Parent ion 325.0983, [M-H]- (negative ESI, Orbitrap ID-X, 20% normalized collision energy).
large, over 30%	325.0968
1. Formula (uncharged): C21H14N2O2
